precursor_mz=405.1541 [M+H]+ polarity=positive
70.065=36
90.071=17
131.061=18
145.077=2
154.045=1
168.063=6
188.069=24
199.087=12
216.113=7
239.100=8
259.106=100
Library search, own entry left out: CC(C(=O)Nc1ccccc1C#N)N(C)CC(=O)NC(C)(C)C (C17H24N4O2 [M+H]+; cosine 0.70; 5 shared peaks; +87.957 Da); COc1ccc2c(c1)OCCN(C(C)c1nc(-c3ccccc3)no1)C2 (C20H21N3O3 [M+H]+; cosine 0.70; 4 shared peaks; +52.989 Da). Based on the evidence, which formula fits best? C20H19F3N4O2. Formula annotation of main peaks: 259.106 C12H14F3N2O+; 216.113 C12H14N3O+; 199.087 C12H11N2O+; 70.065 C4H8N+. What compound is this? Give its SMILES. CC(C(=O)Nc1ccccc1C#N)N(C)CC(=O)Nc1ccccc1C(F)(F)F. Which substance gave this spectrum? N-(2-cyanophenyl)-2-[methyl({[2-(trifluoromethyl)phenyl]carbamoyl}methyl)amino]propanamide. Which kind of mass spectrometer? Bruker timsTOF Pro 2. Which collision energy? 40 eV. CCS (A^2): 189.3.
